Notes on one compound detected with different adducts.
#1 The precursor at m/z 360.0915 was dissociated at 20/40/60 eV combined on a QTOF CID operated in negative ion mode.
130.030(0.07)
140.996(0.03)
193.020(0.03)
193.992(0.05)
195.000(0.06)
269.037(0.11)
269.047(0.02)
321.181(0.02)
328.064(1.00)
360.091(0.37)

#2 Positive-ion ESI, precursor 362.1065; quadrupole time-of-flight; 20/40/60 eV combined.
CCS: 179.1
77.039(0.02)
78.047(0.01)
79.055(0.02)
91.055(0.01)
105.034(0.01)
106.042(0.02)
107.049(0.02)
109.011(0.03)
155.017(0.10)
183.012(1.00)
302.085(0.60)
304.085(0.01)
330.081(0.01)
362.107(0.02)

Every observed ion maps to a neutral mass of 361.0988 from 360.0915 as [M-H]-, 361.0992 from 362.1065 as [M+H]+.
formula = C18H19NO5S
fragments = from the [M-H]- precursor, 328.064 C17H14NO4S-, 269.037 C11H11NO5S-, 193.020 C9H7NO2S-
smiles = COC(=O)C(Cc1ccccc1)NC(=O)c1cccc(S(C)(=O)=O)c1
name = methyl 2-[(3-methanesulfonylphenyl)formamido]-3-phenylpropanoate
